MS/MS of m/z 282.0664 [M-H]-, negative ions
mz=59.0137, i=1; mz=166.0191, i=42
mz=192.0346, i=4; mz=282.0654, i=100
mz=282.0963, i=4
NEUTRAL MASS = 283.0739
CANDIDATE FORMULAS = C9H15ClFN3O4 (+0.6 ppm), C10H13N5O3S (-0.8 ppm), C11H19Cl2NO3 (-1.8 ppm), C18H9N3O (-3.1 ppm), C9H17NO7S (+3.9 ppm); 18 CHNOPSFCl formulas within 5 ppm
FORMULA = C10H13N5O3S
SMILES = Nc1nc(S)c2ncn(C3CC(O)C(CO)O3)c2n1
INSTRUMENT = Orbitrap ID-X
COLLISION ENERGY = NCE 20%
